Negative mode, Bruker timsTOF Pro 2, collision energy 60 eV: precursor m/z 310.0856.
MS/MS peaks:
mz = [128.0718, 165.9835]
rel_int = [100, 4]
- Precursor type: [M-H]-
- Uncharged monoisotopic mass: 311.0924
- Formula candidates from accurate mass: C15H18ClNO4 (+1.4 ppm), C19H12F3N (+2.2 ppm), C12H15FN5O2P (-6.0 ppm), C10H15F6NO3 (-8.8 ppm); 50 CHNOPSFCl formulas within 10 ppm
- Molecular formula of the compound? C15H18ClNO4
- Translate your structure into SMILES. COc1ccc(Cl)cc1CC(=O)N1CCCCC1C(=O)O
- Compound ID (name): 1-[2-(5-chloro-2-methoxyphenyl)acetyl]piperidine-2-carboxylic acid
